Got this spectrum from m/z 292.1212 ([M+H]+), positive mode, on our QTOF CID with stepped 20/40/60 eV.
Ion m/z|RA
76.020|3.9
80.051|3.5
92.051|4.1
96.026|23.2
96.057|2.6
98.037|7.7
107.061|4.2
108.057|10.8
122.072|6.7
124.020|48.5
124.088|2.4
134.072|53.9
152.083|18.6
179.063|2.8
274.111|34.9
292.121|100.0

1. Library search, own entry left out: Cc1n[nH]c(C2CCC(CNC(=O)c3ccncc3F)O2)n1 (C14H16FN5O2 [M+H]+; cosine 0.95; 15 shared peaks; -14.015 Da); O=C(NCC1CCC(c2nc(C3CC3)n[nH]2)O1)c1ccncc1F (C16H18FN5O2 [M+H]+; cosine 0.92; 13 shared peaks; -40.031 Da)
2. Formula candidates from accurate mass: C15H18ClN3O (+0.3 ppm), C12H21NO5S (-0.4 ppm), C13H14FN5O2 (+2.6 ppm); 28 CHNOPSFCl formulas within 10 ppm
3. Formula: C13H14FN5O2
4. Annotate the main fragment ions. 274.111 C13H13FN5O+, 124.020 C6H3FNO+, 96.026 C5H3FN+
5. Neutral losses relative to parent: H2O (water) to 274.111
6. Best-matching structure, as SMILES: O=C(NCC1CCC(c2ncn[nH]2)O1)c1ccncc1F
